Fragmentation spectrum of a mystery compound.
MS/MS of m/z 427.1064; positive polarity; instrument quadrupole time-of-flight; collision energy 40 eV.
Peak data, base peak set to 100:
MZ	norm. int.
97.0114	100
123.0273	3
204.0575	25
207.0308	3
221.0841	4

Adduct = [M+H]+
Formula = C21H19FN4OS2
Smiles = Cc1nc(C(=O)N(CCc2cccs2)Cc2cccs2)nn1-c1ccc(F)cc1
